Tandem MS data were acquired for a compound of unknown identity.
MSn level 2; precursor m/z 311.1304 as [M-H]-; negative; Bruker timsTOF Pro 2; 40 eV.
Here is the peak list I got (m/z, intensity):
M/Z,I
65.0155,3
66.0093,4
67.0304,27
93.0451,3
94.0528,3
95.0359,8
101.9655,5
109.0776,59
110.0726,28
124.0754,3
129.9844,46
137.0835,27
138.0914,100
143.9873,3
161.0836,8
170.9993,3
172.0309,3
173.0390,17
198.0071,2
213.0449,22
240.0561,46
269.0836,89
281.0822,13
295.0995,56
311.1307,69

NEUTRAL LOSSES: C3H6 (propene) to 269.0836
FORMULA: C12H20N6O2S
SMILES: n1c(C(C)C)nn(C)c1NS(=O)(=O)c1cnn(C(C)C)c1
